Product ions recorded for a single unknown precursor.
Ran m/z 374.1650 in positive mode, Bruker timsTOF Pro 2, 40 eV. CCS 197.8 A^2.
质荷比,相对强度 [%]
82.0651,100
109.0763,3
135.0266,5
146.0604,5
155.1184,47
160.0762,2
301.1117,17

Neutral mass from [M+H]+: 374.1650 - 1.0073 = 373.1577 Da.
10 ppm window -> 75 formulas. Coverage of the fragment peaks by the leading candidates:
C18H23N5O2S +1.3 ppm, 100%
C13H24ClN9S +3.6 ppm, 100%
C14H23N5O7 -5.4 ppm, 100%
Coverage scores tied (C18H23N5O2S, C14H23N5O7); formula set to C18H23N5O2S (+1.3 ppm, RDBE 10).
Fragment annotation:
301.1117 C15H17N4OS+, loss of C3H7NO
155.1184 C8H15N2O+, loss of C10H9N3OS
109.0763 C6H9N2+, loss of C12H15N3O2S
82.0651 C5H8N+, loss of C13H16N4O2S
Cleavage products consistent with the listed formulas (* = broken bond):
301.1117 *C1CCCN1Cc1nnc(C(=O)Nc2ccc(C)cc2)s1
155.1184 *CN1CCCC1C(=O)N(C)C
82.0651 *CN1CCCC1*
Thus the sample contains 5-{[2-(dimethylcarbamoyl)pyrrolidin-1-yl]methyl}-N-(4-methylphenyl)-1,3,4-thiadiazole-2-carboxamide (C18H23N5O2S), drawn as Cc1ccc(NC(=O)c2nnc(CN3CCCC3C(=O)N(C)C)s2)cc1.
